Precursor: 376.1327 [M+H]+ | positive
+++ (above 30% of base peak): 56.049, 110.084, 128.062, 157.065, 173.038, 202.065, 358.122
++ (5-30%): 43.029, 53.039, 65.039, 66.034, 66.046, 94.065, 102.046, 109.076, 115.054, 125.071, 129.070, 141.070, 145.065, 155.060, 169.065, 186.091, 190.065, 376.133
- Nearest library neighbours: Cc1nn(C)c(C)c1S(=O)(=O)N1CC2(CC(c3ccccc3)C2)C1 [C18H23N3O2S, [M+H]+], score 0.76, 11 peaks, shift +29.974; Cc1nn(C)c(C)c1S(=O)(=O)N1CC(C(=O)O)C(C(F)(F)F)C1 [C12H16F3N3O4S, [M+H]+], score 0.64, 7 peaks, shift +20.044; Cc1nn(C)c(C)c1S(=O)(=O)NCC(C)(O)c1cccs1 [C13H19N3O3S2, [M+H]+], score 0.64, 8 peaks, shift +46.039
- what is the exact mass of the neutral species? 375.1253
- Formula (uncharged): C18H21N3O4S
- rdbe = 10
- Structure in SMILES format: c1ccc2c(c1)C1(CCN(S(=O)(=O)c3c(C)nn(C)c3C)CC1)OC2=O
- MS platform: Orbitrap ID-X, MSn scans merged into one pseudo-MS2
- Energy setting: merged NCE 20/30/40/60
